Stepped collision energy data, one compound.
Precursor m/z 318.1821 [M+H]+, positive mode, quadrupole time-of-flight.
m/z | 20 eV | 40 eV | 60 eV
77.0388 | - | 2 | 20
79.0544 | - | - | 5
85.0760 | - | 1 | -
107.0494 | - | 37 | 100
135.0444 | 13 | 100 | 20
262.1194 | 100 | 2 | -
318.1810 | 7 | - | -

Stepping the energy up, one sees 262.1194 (C13H16N3O3+) lose its lead to 107.0494 (C7H7O+).
1. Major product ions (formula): 262.1194 C13H16N3O3+; 135.0444 C8H7O2+; 107.0494 C7H7O+; 77.0388 C6H5+
2. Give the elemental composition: C17H23N3O3
3. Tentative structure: CCCc1nnc(NCc2ccc(C(=O)OC(C)(C)C)cc2)o1
